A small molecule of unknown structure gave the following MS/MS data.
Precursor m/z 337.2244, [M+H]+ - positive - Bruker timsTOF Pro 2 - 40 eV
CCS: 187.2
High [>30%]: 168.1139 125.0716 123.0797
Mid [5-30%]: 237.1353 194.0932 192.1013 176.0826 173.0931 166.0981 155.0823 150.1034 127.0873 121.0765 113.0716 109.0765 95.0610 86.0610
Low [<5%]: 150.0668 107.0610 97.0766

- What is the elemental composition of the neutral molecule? C17H28N4O3
- Write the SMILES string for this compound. Cn1cc(C2CN(C(=O)NCCOC3CCCCC3)CCO2)cn1
- Which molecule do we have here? N-[2-(cyclohexyloxy)ethyl]-2-(1-methyl-1H-pyrazol-4-yl)morpholine-4-carboxamide
